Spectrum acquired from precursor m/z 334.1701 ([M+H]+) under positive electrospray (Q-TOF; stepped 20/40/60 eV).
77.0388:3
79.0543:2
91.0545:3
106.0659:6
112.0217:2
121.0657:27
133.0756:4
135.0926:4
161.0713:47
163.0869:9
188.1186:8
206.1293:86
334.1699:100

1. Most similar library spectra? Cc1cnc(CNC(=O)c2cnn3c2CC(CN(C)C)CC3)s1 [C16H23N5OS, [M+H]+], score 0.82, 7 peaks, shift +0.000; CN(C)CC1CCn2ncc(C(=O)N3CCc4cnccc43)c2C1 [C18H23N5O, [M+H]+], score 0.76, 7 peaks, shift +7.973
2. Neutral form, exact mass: 333.1623
3. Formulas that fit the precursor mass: C11H26F2N3O4P (-0.2 ppm), C16H23N5OS (+1.5 ppm), C12H23N5O6 (-6.0 ppm), C18H24ClN3O (+6.1 ppm), C12H25F2NO7 (+8.7 ppm); 33 CHNOPSFCl formulas within 10 ppm
4. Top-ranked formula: C16H23N5OS
5. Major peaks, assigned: 206.1293 C11H16N3O+; 163.0869 C9H11N2O+; 161.0713 C9H9N2O+
6. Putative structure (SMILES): Cc1nc(CNC(=O)c2cnn3c2CC(CN(C)C)CC3)cs1
